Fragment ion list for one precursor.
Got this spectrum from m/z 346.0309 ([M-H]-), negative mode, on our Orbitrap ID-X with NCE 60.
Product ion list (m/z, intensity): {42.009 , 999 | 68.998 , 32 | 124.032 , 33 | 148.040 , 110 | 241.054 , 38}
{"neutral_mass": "347.0382", "precursor_ion": "C14H13BrN5O-", "fragments": "148.040 C6H4N4O-", "formula": "C14H14BrN5O", "rdbe": "10", "groups": "benzene ring, furan, aryl bromide", "smiles": "c1cc(CNc2nnnn2C)oc1-c1ccc(Br)c(C)c1"}
